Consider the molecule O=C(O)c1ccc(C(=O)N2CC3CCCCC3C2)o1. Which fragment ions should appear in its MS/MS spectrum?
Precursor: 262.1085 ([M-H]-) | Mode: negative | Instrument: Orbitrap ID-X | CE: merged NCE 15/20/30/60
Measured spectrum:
m/z (Th) | Abund | annotation
---: | ---: | ---:
218.118 | 100 | C13H16NO2-
41.003 | 28 | C2HO-
262.108 | 24 | C14H16NO4-
95.014 | 11 | C5H3O2-
176.108 | 7 | C11H14NO-
148.113 | 4 | C10H14N-
